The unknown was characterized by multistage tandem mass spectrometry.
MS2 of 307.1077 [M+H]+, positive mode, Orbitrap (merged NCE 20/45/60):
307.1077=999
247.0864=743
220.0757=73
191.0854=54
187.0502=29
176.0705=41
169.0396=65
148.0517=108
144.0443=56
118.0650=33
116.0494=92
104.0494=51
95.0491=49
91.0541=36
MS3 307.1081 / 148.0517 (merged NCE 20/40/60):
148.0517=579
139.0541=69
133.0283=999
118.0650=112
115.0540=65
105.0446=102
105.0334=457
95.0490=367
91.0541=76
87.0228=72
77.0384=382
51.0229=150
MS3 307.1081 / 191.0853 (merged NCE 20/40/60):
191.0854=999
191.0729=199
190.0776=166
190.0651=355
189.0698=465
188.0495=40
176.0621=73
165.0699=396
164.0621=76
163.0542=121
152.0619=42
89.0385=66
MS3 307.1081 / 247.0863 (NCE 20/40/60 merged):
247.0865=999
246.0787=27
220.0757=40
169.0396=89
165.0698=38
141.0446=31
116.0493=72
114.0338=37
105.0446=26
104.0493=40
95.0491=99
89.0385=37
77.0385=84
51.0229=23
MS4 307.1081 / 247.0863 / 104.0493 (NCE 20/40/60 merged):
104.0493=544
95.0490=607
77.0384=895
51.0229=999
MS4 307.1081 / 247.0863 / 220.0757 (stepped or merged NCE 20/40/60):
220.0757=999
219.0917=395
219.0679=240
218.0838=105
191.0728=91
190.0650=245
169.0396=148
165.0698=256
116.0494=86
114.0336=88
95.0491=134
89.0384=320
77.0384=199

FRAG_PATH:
C18H15N2O3+, minus C2H4O2 gives C16H11N2O+, minus CHN gives C15H10NO+
- Composition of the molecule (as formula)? C18H14N2O3
- Structure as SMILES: COC(=O)Cn1nc(-c2ccccc2)c2oc3ccccc3c21
